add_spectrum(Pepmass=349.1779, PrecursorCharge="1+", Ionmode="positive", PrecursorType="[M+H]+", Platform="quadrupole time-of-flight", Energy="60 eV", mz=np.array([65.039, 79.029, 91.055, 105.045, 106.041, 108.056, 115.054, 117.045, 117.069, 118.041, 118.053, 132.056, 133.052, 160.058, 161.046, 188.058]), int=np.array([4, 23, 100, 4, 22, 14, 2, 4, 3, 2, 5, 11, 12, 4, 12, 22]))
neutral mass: 348.1699
precursor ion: C19H21N6O+
fragments: 188.058 C8H6N5O+, 118.053 C7H6N2+, 105.045 C6H5N2+, 91.055 C7H7+, 79.029 C4H3N2+
diagnostic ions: 91.055 = benzyl/tropylium
formula: C19H20N6O
rdbe: 13
groups: urea; benzene ring; pyrazole; pyrimidine
smiles: O=C(Nc1cnn(-c2ncccn2)c1)NC(c1ccccc1)C1CCC1
name: 1-[cyclobutyl(phenyl)methyl]-3-[1-(pyrimidin-2-yl)-1H-pyrazol-4-yl]urea
